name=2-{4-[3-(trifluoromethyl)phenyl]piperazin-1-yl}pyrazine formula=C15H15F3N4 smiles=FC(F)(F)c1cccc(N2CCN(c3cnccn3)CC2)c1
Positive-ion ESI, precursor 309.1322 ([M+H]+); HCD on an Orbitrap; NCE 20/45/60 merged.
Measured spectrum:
(309.132 100)
(122.071 30)
(289.126 14)
(95.060 12)
(172.037 10)
(82.052 10)
(188.068 8)
(81.044 8)
(212.068 7)
(200.068 6)
(227.079 4)
(161.082 3)
(224.068 3)
(56.049 2)
(222.069 2)
(114.091 2)
(148.087 2)
(68.049 2)
(54.034 2)
